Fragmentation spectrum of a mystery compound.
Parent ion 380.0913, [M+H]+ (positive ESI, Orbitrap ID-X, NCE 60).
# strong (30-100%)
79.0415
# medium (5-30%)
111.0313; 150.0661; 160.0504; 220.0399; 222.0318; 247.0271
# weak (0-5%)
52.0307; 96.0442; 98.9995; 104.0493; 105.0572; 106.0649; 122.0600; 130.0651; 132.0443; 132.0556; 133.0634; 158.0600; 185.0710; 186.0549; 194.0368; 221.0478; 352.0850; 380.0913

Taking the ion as [M+H]+, the neutral mass is 380.0913 - 1.0073 = 379.0840 Da.
Taking C19H14ClN5O2 from the 73 candidates at 5 ppm (+1.1 ppm error, RDBE 15).
Key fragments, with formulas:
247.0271 C12H8ClN2O2+, loss of C7H7N3
221.0478 C11H10ClN2O+, loss of C8H5N3O
185.0710 C11H9N2O+, loss of C8H6ClN3O
160.0504 C8H6N3O+, loss of C11H9ClN2O
133.0634 C7H7N3+, loss of C12H8ClN2O2
96.0442 C5H6NO+, loss of C14H9ClN4O
79.0415 C5H5N+, loss of C14H10ClN4O2
Record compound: N-[3-chloro-4-(pyridin-4-yloxy)phenyl]-3-methyl-2H-pyrazolo[3,4-b]pyridine-5-carboxamide [C19H14ClN5O2] Cc1[nH]nc2ncc(C(=O)Nc3ccc(Oc4ccncc4)c(Cl)c3)cc12
